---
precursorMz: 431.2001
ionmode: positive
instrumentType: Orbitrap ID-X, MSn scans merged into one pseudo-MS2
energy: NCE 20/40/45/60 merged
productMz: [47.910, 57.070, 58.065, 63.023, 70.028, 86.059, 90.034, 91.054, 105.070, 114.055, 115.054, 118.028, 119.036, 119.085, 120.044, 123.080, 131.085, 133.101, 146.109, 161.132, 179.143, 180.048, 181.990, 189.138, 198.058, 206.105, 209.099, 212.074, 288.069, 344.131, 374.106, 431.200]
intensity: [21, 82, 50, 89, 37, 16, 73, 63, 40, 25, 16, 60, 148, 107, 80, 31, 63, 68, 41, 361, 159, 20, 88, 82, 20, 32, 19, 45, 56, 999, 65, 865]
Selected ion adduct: [M+H]+. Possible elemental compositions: C23H30N2O4S (+0.5 ppm), C15H26N8O7 (+0.9 ppm), C22H28FN4O2P (-1.3 ppm), C21H35O5PS (-3.4 ppm), C25H31ClO4 (+4.0 ppm); 76 CHNOPSFCl formulas within 5 ppm. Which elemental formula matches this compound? C23H30N2O4S. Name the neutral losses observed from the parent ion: C4H9NO (morpholine) to 344.131. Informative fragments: 57.070 = butyl cation. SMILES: Cc1cc(C(C)(C)C)cc(S(=O)(=O)Nc2ccc(C(=O)N3CCOCC3)cc2)c1C.
